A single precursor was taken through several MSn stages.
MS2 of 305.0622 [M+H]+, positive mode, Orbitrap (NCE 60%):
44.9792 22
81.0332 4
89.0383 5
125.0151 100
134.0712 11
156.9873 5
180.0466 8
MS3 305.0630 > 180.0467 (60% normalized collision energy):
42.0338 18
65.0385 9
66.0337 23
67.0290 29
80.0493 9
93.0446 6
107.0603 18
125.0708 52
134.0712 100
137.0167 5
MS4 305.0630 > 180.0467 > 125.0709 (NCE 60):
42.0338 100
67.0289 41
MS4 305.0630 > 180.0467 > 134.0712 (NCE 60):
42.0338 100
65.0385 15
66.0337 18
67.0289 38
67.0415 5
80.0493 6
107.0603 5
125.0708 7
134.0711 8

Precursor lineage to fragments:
C14H14ClN4S+ -(C7H6Cl)-> C7H8N4S+ -(NS)-> C7H8N3+
{"formula": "C14H13ClN4S", "smiles": "Cc1cc(C)n2c(SCc3ccccc3Cl)nnc2n1"}
